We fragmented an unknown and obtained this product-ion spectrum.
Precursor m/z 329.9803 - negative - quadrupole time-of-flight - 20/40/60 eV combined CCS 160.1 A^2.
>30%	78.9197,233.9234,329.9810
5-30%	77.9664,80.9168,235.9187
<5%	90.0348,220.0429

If [M-H]- is correct, the neutral compound is 329.9803 + 1.0073 = 330.9876 Da.
Elemental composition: C12H14BrNO3S, -0.6 ppm, RDBE 6.
How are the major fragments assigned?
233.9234 C6H5BrNO2S-, loss of C6H8O
78.9197 Br-, loss of C12H13NO3S; bromide
77.9664 NO2S-, loss of C12H13BrO
Annotated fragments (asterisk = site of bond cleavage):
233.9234 *NS(=O)(=O)c1ccccc1Br
77.9664 *NS(*)(=O)=O
Taken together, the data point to 2-bromo-N-[(1S,4R)-4-(hydroxymethyl)cyclopent-2-en-1-yl]benzene-1-sulfonamide (C12H14BrNO3S; O=S(=O)(NC1C=CC(CO)C1)c1ccccc1Br).
